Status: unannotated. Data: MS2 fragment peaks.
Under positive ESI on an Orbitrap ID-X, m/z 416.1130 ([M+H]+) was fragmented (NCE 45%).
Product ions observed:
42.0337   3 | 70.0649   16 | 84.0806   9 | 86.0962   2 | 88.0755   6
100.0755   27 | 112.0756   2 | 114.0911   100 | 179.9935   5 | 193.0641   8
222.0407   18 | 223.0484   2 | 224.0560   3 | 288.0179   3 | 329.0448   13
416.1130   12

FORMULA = C17H25N3O3S3
SMILES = c1(S(=O)(=O)NCCN2CCOCC2)cc(-c2nc(CC(C)C)cs2)cs1
NAME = 4-[4-(2-METHYLPROPYL)-1,3-THIAZOL-2-YL]-N-[2-(MORPHOLIN-4-YL)ETHYL]THIOPHENE-2-SULFONAMIDE
